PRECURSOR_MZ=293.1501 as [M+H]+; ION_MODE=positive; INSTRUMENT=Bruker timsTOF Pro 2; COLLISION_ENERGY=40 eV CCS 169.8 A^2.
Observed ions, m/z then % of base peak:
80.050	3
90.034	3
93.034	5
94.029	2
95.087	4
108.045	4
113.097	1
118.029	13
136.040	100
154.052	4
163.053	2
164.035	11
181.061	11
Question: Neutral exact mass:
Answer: 292.1423
Question: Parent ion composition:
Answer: C15H21N2O4+
Question: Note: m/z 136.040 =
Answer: C7H6NO2+
Question: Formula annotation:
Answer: C15H20N2O4
Question: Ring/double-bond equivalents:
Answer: 7
Question: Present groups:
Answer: carboxylic acid, amide, pyridine
Question: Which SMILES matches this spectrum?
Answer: CCC1(NC(=O)c2ccc(C(=O)O)c(C)n2)CCOCC1
